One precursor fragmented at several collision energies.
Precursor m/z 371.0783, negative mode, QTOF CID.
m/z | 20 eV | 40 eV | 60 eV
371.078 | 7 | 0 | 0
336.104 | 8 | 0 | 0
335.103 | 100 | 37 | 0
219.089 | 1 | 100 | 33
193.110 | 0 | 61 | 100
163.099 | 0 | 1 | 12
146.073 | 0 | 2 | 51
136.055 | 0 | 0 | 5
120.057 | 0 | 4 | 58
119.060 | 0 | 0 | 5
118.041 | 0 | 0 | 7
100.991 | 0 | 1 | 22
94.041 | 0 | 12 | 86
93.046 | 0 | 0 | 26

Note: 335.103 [C14H16ClN6O2-] is the top peak at low CE, replaced by 193.110 [C9H13N4O-] once the energy is high.
Which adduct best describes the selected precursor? [M+Cl]-
Write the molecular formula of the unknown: C14H17ClN6O2
SMILES: C1(NC(=O)Cn2cc(Cl)cn2)CCOCC1Nc1ccncn1
